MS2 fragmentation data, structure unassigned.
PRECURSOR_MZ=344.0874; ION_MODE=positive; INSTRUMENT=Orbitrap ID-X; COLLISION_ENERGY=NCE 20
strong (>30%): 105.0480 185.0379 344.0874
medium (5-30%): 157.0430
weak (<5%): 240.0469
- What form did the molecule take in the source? [M+H]+
- Can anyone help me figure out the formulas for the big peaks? 240.0469 C11H8F2NO3+; 185.0379 C7H9N2O2S+; 157.0430 C6H9N2OS+; 105.0480 C3H9N2S+
- Determine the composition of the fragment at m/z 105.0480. C3H9N2S+
- Identify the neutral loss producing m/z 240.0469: C3H8N2S
- MolecularFormula: C14H15F2N3O3S
- What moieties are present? amide; lactam; thioether; benzene ring
- Translate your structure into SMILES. CN=C1SC(CC(=O)Nc2ccc(OC(F)F)cc2)C(=O)N1C
